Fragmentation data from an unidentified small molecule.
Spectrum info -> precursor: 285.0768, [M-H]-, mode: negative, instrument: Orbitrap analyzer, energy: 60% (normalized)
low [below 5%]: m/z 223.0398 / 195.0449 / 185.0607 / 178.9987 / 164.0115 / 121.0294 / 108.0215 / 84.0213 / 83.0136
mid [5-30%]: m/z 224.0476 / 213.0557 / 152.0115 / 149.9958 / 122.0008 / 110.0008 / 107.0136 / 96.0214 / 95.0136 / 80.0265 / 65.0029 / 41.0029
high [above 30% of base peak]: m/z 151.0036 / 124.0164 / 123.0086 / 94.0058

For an [M-H]- ion, the uncharged species has mass 285.0768 + 1.0073 = 286.0841 Da.
How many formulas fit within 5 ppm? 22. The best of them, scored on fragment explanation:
C16H14O5 -0.2 ppm, 100%
C14H16F2O2S +0.6 ppm, 98%
C10H15N4O4P +3.4 ppm, 99%
Result: C16H14O5 (-0.2 ppm, RDBE 10). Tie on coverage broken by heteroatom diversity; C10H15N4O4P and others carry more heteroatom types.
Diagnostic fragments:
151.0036 C7H3O4-, loss of C9H10O
124.0164 C6H4O3-, loss of C10H9O2
123.0086 C6H3O3-, loss of C10H10O2
122.0008 C6H2O3-, loss of C10H11O2
94.0058 C5H2O2-, loss of C11H11O3
Based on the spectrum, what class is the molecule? Flavonoids / O-methylated flavonoids
The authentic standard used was 7-Hydroxy-6-methoxydihydroflavonol, C16H14O5, SMILES COc1cc2c(cc1O)OC(c1ccccc1)C(O)C2=O.
